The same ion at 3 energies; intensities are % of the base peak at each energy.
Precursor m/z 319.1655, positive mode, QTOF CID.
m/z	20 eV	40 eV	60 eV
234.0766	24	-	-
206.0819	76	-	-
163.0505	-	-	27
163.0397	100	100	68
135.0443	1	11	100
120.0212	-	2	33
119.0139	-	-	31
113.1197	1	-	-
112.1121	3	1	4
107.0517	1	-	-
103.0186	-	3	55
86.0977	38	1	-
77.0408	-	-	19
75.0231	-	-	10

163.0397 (C9H7O3+) dominates at low energy and 135.0443 (C8H7O2+) at high energy.
Fragmented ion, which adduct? [M+H]+. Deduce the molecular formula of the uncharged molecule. C17H22N2O4. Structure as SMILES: c1cc(C(=O)OC)ccc1C(=O)NC(C)C(=O)NC1CCCC1.
